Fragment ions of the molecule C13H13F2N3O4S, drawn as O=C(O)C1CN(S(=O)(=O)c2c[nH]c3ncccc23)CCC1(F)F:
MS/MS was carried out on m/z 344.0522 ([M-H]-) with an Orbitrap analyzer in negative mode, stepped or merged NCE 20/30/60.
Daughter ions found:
≤ 5 %: 181.007,260.049 | 5–30 %: 77.965 [NO2S-],116.038 [C7H4N2-],117.045 [C7H5N2-],132.032,179.999,181.064,196.087,344.052 [C13H12F2N3O4S-] | > 30 %: 280.056 [C12H11FN3O2S-],300.062 [C12H12F2N3O2S-]
